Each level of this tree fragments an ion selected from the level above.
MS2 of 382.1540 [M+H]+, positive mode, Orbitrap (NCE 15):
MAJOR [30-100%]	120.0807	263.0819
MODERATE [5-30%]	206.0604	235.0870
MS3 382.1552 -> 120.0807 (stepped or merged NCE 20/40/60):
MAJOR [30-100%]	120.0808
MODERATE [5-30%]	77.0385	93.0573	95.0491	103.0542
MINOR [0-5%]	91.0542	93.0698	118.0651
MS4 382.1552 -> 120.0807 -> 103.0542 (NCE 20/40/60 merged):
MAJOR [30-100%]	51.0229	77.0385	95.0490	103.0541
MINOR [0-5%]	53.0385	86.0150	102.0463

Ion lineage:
C24H20N3O2+ -(C16H10N2O2)-> C8H10N+ -(H3N)-> C8H7+
Formula	C24H19N3O2
Smiles	c1ccc2c(c1)N(C(=O)CNC(=O)c1ccccc1-c1ccccc1C#N)CC2
